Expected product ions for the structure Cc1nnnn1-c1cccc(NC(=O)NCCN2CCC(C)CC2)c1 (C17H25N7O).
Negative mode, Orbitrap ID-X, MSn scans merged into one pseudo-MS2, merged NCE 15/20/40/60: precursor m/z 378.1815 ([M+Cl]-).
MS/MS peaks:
>30%:
342.2041 [C17H24N7O-] 378.1809
5-30%:
174.0782 [C8H8N5-] 131.0491 146.0727 [C8H8N3-] 108.0203
<5%:
145.0645 [C8H7N3-] 312.1722 131.0615 [C8H7N2-]
